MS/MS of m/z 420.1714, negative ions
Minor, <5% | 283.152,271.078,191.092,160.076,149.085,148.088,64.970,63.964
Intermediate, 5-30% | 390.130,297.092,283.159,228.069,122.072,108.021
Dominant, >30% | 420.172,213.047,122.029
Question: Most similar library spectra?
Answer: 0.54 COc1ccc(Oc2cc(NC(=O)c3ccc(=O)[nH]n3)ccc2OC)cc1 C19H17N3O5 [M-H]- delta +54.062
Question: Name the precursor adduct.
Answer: [M-H]-
Question: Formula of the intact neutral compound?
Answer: C19H27N5O4S
Question: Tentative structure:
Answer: COc1ccc(C(=O)NC(C)c2nnc3n2CCCC3)cc1S(=O)(=O)NC(C)C
Question: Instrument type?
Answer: Bruker timsTOF Pro 2
Question: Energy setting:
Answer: 40 eV
Question: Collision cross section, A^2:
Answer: 197.8
